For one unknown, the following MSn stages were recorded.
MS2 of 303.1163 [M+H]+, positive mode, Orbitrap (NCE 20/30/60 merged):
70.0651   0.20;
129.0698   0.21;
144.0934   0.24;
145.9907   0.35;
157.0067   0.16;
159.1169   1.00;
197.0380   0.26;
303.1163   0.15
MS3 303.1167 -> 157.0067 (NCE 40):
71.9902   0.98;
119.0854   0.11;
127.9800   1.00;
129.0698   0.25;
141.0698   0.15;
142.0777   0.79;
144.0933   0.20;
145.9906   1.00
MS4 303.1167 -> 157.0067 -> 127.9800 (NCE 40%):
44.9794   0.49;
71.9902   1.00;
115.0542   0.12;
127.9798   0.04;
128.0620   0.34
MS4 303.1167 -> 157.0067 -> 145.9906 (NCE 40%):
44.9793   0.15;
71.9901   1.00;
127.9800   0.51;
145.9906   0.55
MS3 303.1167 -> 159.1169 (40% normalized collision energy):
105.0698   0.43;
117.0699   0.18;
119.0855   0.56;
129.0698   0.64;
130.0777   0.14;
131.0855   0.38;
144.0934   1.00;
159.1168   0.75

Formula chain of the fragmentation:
C16H19N2O2S+ -(C11H14)-> C5H5N2O2S+ -(CH3N)-> C4H2NO2S+
C16H19N2O2S+ -(C4H4N2O2S)-> C12H15+
Q: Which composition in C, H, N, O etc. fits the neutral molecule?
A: C16H18N2O2S
Q: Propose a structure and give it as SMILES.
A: Cc1cccc(C2CCCN2C(=O)c2csc(=O)[nH]2)c1C
